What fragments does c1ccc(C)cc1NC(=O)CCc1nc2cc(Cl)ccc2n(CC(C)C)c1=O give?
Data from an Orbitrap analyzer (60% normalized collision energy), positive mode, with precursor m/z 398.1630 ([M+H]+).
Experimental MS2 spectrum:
high (over 30%) | 207.032
mid (5 to 30%) | 57.070	179.037	189.021	235.027
low (up to 5%) | 96.056
